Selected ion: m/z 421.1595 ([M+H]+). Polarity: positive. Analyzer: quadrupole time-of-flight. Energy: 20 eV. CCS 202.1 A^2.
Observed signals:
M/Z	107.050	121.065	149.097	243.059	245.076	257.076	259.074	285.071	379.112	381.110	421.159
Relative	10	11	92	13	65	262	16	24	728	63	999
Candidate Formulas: C21H25FN2O4S (+0.8 ppm), C17H29F4O3PS (+2.6 ppm), C15H26Cl2N8O2 (-8.0 ppm); 187 CHNOPSFCl formulas within 10 ppm
Formula: C21H25FN2O4S
Smiles: CC(C)c1ccccc1OCC(=O)N1CCN(S(=O)(=O)c2ccc(F)cc2)CC1
Name: 1-[4-(4-fluorobenzenesulfonyl)piperazin-1-yl]-2-[2-(propan-2-yl)phenoxy]ethan-1-one
